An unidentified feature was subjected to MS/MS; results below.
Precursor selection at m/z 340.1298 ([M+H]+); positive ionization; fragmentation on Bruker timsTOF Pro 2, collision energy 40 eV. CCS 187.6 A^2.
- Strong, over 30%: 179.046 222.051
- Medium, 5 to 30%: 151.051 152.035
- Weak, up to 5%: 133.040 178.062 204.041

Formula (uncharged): C18H17N3O4
Can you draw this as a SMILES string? c1c(C(=O)OC(CC)c2ccccc2)cnc2c1c(=O)[nH]c(=O)n2C
